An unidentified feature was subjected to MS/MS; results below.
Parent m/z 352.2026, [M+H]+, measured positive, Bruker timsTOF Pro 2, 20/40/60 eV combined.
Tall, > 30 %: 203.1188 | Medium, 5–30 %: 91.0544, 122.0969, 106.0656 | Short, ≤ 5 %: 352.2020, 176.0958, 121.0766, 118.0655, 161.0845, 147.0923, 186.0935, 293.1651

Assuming [M+H]+, what neutral mass results? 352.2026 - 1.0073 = 351.1953 Da.
33 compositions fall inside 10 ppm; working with C21H25N3O2 (+1.8 ppm; RDBE 11).
Explaining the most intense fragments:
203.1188 C12H15N2O+, loss of C9H11NO
176.0958 C10H12N2O+, loss of C11H14NO
122.0969 C8H12N+, loss of C13H14N2O2
121.0766 C7H9N2+, loss of C14H17NO2
118.0655 C8H8N+, loss of C13H18N2O2
106.0656 C7H8N+, loss of C14H18N2O2
91.0544 C7H7+, loss of C14H19N3O2; benzyl/tropylium
This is N-benzyl-N-methyl-2-{[4-(2-oxopyrrolidin-1-yl)phenyl]amino}propanamide (C21H25N3O2): CC(Nc1ccc(N2CCCC2=O)cc1)C(=O)N(C)Cc1ccccc1
